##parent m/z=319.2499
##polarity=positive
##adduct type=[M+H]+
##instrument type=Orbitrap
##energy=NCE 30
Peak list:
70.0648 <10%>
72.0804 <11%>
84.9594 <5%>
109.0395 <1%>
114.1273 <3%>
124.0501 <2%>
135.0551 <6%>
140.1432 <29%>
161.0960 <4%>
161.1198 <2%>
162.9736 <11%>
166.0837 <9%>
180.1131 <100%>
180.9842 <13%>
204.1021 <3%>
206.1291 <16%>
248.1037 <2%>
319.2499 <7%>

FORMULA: C18H30N4O
SMILES: CC1CCN(C(=O)Nc2cc(C(C)(C)C)nn2C)CC12CCC2
